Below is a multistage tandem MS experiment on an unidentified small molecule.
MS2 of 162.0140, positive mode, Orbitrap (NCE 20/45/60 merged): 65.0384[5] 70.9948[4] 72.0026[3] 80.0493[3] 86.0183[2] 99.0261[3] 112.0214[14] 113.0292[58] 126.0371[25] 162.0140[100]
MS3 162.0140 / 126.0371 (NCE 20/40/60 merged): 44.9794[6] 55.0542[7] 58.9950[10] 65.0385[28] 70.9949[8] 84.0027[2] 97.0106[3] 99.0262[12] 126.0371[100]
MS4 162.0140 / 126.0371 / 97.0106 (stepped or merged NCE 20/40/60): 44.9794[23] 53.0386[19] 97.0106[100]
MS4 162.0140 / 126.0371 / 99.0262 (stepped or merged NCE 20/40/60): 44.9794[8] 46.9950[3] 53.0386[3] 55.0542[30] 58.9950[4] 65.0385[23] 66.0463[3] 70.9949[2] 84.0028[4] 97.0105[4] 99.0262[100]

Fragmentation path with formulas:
C6H9ClNS+, minus ClH gives C6H8NS+, minus CH3N gives C5H5S+
C6H9ClNS+, minus ClH gives C6H8NS+, minus CHN gives C5H7S+
1. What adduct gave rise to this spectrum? [M+H]+
2. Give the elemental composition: C6H8ClNS
3. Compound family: Organoheterocyclic compounds > Azoles > Thiazoles
4. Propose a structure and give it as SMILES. Cc1ncsc1CCCl
5. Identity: Clomethiazole
